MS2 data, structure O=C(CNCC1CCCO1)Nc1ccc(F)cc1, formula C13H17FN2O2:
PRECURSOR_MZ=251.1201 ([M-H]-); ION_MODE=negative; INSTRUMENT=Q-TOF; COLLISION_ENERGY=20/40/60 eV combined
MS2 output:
90.033/22 = C6H4N-, 90.036/98, 110.041/999 = C6H5FN-, 251.120/720 = C13H16FN2O2-
CCS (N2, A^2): 160.8
